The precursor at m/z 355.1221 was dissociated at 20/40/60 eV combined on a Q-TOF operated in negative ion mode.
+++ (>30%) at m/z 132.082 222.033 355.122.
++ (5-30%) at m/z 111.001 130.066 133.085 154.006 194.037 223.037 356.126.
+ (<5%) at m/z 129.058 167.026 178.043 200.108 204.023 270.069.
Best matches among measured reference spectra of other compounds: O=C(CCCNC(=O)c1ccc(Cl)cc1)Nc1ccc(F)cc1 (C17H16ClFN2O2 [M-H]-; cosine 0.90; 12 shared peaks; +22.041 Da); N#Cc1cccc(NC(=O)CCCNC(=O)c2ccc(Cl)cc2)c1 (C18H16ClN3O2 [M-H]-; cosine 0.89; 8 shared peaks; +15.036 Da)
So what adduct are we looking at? [M-H]-
Exact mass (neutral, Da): 356.1292
Candidate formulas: C20H21ClN2O2 (+0.6 ppm), C16H22FN2O4P (-2.1 ppm), C13H23F3N4S2 (-6.3 ppm); 79 CHNOPSFCl formulas within 10 ppm
Which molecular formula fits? C20H21ClN2O2
Parent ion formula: C20H20ClN2O2-
Fragment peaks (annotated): 222.033 C11H9ClNO2-, 154.006 C7H5ClNO-, 132.082 C9H10N-
Can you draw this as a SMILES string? O=C(CCCNC(=O)c1ccc(Cl)cc1)Nc1ccc2c(c1)CCC2
